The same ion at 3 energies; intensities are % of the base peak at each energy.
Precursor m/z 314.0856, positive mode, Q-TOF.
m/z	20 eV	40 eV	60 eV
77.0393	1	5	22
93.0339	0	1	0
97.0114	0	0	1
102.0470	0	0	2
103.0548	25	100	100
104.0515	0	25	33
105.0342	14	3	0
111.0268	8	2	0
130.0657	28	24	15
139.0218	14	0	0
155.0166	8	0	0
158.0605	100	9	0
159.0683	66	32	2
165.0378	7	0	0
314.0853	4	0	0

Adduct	[M+H]+
Fragments	159.0683 C10H9NO+, 158.0605 C10H8NO+, 139.0218 C7H7OS+, 130.0657 C9H8N+, 105.0342 C7H5O+, 77.0393 C6H5+
Formula	C17H15NO3S
Name	4-[(2-methoxybenzenesulfinyl)methyl]-2-phenyl-1,3-oxazole
Smiles	COc1ccccc1S(=O)Cc1coc(-c2ccccc2)n1
